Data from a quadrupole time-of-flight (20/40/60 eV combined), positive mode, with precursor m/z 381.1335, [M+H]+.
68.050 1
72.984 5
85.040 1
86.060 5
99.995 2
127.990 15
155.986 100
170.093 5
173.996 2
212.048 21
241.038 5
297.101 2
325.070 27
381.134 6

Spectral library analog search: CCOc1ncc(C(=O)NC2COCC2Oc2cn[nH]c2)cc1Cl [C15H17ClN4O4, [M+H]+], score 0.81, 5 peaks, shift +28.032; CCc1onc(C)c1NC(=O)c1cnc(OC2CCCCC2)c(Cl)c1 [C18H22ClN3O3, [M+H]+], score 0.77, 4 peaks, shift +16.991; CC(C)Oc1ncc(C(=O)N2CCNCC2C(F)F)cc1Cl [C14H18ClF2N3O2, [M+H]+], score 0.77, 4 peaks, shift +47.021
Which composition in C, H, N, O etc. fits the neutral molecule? C17H21ClN4O4
Neutral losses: C4H8 (butene) to 325.070
Translate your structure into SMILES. Cc1nnc(C2CC(O)CN2C(=O)c2cnc(OCC(C)C)c(Cl)c2)o1
